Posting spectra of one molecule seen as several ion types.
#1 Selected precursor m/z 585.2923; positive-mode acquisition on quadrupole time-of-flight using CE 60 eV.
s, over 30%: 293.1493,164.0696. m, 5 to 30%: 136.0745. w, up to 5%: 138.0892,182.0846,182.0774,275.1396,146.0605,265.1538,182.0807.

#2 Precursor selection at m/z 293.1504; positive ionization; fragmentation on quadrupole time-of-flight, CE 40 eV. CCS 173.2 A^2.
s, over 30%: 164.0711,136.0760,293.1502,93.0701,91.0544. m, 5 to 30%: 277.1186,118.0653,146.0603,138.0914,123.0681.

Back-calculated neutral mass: 292.1425 from 585.2923 as [2M+H]+; 292.1431 from 293.1504 as [M+H]+.
Formula	C15H20N2O4
Fragments	from the [M+H]+ precursor, 277.1186 C14H17N2O4+; 164.0711 C9H10NO2+; 146.0603 C9H8NO+; 136.0760 C8H10NO+; 118.0653 C8H8N+
Smiles	CC(C)c1cc(C(=O)N2CC(C)C(C(=O)O)C2)cc(O)n1
